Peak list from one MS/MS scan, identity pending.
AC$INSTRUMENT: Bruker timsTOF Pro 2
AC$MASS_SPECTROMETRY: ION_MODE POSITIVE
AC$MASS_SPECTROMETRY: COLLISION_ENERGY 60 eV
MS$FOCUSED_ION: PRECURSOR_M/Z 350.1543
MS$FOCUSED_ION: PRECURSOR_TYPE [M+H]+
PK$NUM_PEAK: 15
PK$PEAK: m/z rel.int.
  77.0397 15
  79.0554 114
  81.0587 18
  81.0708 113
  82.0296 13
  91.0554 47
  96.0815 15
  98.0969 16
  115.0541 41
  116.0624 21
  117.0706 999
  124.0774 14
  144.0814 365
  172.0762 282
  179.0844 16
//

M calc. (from [M+H]+): 350.1543 - 1.0073 = 349.1470 Da
60 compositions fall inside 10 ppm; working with C17H23N3O3S (+2.9 ppm; RDBE 8).
Fragment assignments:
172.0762 C11H10NO+, loss of C6H14N2O2S
144.0814 C10H10N+, loss of C7H14N2O3S
115.0541 C9H7+, loss of C8H17N3O3S
81.0708 C6H9+, loss of C11H15N3O3S
79.0554 C6H7+, loss of C11H17N3O3S
Everything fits Cc1cc(C)c2cc(C(=O)N3CCCC(CS(N)(=O)=O)C3)[nH]c2c1, a C17H23N3O3S molecule.
